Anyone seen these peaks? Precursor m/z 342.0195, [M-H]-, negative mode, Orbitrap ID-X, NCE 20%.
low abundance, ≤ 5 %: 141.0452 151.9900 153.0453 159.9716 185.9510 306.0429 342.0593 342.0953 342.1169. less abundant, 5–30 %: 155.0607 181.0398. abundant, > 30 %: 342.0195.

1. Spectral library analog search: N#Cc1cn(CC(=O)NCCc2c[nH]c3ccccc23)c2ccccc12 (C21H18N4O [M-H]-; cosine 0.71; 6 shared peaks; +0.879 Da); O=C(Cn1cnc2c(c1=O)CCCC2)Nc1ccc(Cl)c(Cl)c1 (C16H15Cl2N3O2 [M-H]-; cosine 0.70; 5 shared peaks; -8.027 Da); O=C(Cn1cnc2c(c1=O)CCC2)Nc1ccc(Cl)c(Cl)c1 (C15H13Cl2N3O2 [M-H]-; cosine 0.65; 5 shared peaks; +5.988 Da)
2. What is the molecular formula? C17H11Cl2N3O
3. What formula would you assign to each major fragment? 181.0398 C11H5N2O-; 155.0607 C10H7N2-; 141.0452 C9H5N2-
4. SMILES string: N#Cc1cn(CC(=O)Nc2cccc(Cl)c2Cl)c2ccccc12
